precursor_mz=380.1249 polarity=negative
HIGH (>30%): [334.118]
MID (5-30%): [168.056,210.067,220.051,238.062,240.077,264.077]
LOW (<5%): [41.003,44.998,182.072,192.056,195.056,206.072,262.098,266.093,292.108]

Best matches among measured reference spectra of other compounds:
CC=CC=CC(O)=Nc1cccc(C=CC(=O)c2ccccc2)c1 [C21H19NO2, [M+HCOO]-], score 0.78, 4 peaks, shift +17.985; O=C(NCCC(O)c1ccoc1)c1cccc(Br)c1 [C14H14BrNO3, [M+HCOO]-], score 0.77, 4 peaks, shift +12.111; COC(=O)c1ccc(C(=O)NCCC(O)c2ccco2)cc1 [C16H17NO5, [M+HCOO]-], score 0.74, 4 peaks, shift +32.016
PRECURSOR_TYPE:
[M+HCOO]-
What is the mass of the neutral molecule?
335.1270
So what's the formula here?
C19H17N3O3
Superclass/class:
Organoheterocyclic compounds > Diazanaphthalenes > Benzodiazines
What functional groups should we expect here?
alcohol; benzene ring; furan; pyrimidine
Annotation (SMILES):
Cc1ccc(CNc2ncnc3ccc(-c4ccc(CO)o4)cc23)o1
MS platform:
Orbitrap ID-X, MSn scans merged into one pseudo-MS2
CE:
NCE 15/20/40/60 merged
